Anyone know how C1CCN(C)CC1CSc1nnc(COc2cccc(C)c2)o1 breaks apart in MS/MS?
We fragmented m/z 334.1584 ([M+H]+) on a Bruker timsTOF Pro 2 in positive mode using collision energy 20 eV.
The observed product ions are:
MEDIUM, 5 to 30%: [187.0906 [C8H15N2OS+], 227.1094]
STRONG, over 30%: [112.1127 [C7H14N+], 144.0848 [C7H14NS+], 334.1593 [C17H24N3O2S+]]
CCS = 171.0
